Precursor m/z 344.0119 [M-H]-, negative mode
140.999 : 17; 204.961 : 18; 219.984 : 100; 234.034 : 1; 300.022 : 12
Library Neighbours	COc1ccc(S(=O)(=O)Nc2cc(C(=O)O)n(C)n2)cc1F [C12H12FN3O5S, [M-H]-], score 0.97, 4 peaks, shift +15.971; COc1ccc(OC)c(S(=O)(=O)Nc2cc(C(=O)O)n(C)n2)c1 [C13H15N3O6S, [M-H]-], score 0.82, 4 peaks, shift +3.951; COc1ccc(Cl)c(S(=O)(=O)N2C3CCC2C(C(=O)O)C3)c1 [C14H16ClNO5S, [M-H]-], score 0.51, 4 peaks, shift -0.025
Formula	C12H12ClN3O5S
Fragments	300.022 C11H11ClN3O3S-; 219.984 C7H7ClNO3S-
Groups	carboxylic acid, methoxy, sulfonamide, benzene ring, pyrazole, aryl chloride
Smiles	COc1ccc(S(=O)(=O)Nc2cc(C(=O)O)n(C)n2)cc1Cl
Name	3-(3-chloro-4-methoxybenzenesulfonamido)-1-methyl-1H-pyrazole-5-carboxylic acid
Instrument	Bruker timsTOF Pro 2
Collision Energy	stepped 20/40/60 eV
Ccs	170.2
